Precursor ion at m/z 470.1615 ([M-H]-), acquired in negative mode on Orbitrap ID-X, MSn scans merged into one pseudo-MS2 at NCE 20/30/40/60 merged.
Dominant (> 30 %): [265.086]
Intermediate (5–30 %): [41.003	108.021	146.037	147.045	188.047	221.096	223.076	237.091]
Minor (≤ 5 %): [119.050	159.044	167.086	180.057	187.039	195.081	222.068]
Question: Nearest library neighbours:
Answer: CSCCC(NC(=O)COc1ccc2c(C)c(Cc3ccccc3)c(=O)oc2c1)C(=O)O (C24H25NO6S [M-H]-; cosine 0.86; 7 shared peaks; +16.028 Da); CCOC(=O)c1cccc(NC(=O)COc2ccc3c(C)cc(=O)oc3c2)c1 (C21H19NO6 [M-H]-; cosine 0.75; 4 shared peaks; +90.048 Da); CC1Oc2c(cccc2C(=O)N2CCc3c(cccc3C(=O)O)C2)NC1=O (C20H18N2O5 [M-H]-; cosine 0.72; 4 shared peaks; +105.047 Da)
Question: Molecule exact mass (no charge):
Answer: 471.1682
Question: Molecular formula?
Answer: C28H25NO6
Question: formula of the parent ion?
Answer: C28H24NO6-
Question: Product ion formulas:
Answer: 265.086 C17H13O3-, 237.091 C16H13O2-, 223.076 C15H11O2-
Question: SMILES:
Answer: Cc1c(Cc2ccccc2)c(=O)oc2cc(OCC(=O)NC(Cc3ccccc3)C(=O)O)ccc12
